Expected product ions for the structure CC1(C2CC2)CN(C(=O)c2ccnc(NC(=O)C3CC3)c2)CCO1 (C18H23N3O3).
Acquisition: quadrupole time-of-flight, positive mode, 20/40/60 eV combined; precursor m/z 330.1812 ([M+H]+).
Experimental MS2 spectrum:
94.0528 3 C5H6N2+
95.0605 2 C5H7N2+
139.0507 5
161.0720 6 C9H9N2O+
163.1235 2 C10H15N2+
164.0822 2 C8H10N3O+
189.0664 22 C10H9N2O2+
207.0772 8
232.1089 2 C12H14N3O2+
233.0940 4 C12H13N2O3+
262.1560 25 C14H20N3O2+
312.1708 3 C18H22N3O2+
330.1822 100 C18H24N3O3+
